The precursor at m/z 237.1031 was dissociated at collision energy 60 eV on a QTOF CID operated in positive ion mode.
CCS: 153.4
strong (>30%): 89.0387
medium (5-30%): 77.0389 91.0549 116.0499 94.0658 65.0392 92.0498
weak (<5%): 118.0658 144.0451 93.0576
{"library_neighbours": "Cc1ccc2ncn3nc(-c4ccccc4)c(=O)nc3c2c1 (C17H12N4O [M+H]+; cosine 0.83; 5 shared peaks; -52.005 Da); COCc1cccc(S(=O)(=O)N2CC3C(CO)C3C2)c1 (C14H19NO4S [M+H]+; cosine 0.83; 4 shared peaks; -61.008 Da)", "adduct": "[M+H]+", "neutral_mass": "236.0950", "candidate_formulas": "C15H12N2O (+3.6 ppm), C9H14F2N2O3 (-6.0 ppm), C10H18FO3P (-8.2 ppm), C10H12F4N2 (+9.2 ppm); 11 CHNOPSFCl formulas within 10 ppm", "formula": "C15H12N2O", "precursor_ion": "C15H13N2O+", "fragments": "144.0451 C9H6NO+; 118.0658 C8H8N+; 116.0499 C8H6N+; 94.0658 C6H8N+; 92.0498 C6H6N+; 77.0389 C6H5+", "diagnostic_ions": "77.0389 = phenyl", "rdbe": "11", "class": "Benzenoids > Benzene and substituted derivatives", "smiles": "O=C(Nc1ccccc1)c1cc2ccccc2[nH]1", "name": "N-Phenyl-1H-indole-2-carboxamide"}
